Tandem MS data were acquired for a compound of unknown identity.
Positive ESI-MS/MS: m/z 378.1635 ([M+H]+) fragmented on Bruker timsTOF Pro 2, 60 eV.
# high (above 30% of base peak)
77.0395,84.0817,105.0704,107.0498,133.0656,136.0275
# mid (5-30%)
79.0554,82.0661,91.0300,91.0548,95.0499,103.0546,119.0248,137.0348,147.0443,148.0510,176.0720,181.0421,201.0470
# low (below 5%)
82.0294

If [M+H]+ is correct, the neutral compound is 378.1635 - 1.0073 = 377.1562 Da.
Accurate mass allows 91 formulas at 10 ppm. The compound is C19H21F2N3O3 (+3.0 ppm, 10 rings plus double bonds).
Annotated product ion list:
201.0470 C8H7F2N2O2+, loss of C11H15NO
148.0510 C7H6N3O+, loss of C12H16F2O2
137.0348 C6H5N2O2+, loss of C13H17F2NO
105.0704 C8H9+, loss of C11H13F2N3O3
103.0546 C8H7+, loss of C11H15F2N3O3
91.0548 C7H7+, loss of C12H15F2N3O3
84.0817 C5H10N+, loss of C14H12F2N2O3; tetrahydropyridinium (piperidine type)
82.0661 C5H8N+, loss of C14H14F2N2O3
Substructures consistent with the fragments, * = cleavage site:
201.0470 *C(=O)Nc1cccnc1OCC(F)F
137.0348 *Oc1ncccc1NC(*)=O
84.0817 *C1CCN(*)CC1
82.0661 *C1CCN(*)CC1
The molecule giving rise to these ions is C(F)(F)COc1ncccc1NC(=O)N1CCC(Oc2ccccc2)CC1 (C19H21F2N3O3).
